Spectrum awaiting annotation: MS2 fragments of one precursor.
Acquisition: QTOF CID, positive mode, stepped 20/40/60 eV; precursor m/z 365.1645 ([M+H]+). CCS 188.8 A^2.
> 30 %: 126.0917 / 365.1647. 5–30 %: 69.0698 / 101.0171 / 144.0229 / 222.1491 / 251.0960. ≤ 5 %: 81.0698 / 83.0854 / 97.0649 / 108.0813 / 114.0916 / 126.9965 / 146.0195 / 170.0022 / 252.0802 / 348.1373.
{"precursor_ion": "C17H25N4O3S+", "fragments": "251.0960 C11H15N4OS+, 222.1491 C13H20NO2+, 144.0229 C4H6N3OS+, 126.0917 C7H12NO+, 69.0698 C5H9+", "formula": "C17H24N4O3S", "smiles": "NC(=O)c1cnc(NC(=O)C2CCC(NC(=O)C3CCCC3)CC2)s1", "name": "2-(4-cyclopentaneamidocyclohexaneamido)-1,3-thiazole-5-carboxamide"}
